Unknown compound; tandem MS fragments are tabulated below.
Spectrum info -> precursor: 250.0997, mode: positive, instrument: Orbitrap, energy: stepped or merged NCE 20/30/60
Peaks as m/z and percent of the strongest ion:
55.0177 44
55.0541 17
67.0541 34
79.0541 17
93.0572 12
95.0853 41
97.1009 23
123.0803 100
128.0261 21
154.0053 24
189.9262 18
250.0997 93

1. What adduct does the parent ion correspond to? [M+H]+
2. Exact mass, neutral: 249.0920
3. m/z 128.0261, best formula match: C6H7ClN+
4. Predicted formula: C14H16ClNO
5. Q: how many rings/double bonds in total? 7
6. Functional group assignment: amide, benzene ring, aryl chloride
7. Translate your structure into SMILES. O=C(Nc1cccc(Cl)c1)C1C2CCCCC21
